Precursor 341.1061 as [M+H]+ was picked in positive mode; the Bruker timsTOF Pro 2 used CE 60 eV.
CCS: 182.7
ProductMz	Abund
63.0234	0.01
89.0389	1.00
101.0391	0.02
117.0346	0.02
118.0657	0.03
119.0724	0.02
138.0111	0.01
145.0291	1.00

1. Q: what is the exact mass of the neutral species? 340.0979
2. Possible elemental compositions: C11H19Cl2FN6O (+2.0 ppm), C15H10F2N8 (-2.4 ppm), C19H17ClN2O2 (+2.8 ppm), C14H17FN4O3S (-5.0 ppm), C14H23ClFO4P (-5.4 ppm); 88 CHNOPSFCl formulas within 10 ppm
3. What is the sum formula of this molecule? C19H17ClN2O2
4. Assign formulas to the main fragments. 145.0291 C9H5O2+; 118.0657 C8H8N+; 89.0389 C7H5+
5. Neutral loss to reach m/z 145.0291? C10H13ClN2
6. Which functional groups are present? amide; aniline nitrogen; benzene ring; piperazine; furan; aryl chloride
7. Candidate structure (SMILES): O=C(c1cc2ccccc2o1)N1CCN(c2ccccc2Cl)CC1
